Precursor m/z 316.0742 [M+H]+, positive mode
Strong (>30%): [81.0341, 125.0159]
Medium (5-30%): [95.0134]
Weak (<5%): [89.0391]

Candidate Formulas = C17H14ClNO3 (+2.2 ppm), C7H12ClF2N7O3 (+3.5 ppm), C11H9N9OS (+5.9 ppm), C14H18ClNO3S (-8.5 ppm), C9H19FN3O2PS2 (+9.2 ppm); 63 CHNOPSFCl formulas within 10 ppm
Formula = C17H14ClNO3
Smiles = c1(CN(Cc2ccc(Cl)cc2)C(=O)c2ccco2)ccco1
Instrument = Bruker timsTOF Pro 2
Collision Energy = 40 eV
Ccs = 169.7
